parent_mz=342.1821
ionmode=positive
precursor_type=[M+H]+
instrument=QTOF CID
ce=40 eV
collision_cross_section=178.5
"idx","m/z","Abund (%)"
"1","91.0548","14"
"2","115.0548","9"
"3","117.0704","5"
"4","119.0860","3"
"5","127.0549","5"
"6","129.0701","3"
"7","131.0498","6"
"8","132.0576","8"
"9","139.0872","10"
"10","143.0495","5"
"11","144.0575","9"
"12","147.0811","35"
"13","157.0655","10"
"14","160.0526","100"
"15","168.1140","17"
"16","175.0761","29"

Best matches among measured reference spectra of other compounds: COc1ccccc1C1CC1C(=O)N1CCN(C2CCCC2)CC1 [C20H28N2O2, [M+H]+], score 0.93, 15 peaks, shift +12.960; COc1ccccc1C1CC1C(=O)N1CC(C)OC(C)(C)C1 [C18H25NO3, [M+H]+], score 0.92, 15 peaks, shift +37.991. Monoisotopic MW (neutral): 341.1739. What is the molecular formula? C19H23N3O3. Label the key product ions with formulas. 175.0761 C11H11O2+; 160.0526 C8H6N3O+; 147.0811 C10H11O+. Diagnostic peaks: 91.0548 = benzyl/tropylium. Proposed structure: COc1ccccc1C1CC1C(=O)N1CCCC(c2nc(C)no2)C1.
